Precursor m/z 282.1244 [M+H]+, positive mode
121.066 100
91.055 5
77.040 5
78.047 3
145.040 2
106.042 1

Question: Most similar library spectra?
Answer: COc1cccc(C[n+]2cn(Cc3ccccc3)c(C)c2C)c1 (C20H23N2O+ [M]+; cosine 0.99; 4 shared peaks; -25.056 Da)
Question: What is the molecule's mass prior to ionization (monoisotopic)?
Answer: 281.1164
Question: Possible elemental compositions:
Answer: C10H21Cl2N5 (-1.0 ppm), C16H15N3O2 (+2.5 ppm), C13H19ClF3N (+4.7 ppm); 21 CHNOPSFCl formulas within 10 ppm
Question: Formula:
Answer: C16H15N3O2
Question: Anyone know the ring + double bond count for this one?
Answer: 11
Question: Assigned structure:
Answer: C(Nc1nc2ccccc2c(=O)[nH]1)c1ccc(OC)cc1
Question: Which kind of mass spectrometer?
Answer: Bruker timsTOF Pro 2
Question: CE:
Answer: 40 eV
Question: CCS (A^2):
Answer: 162.5
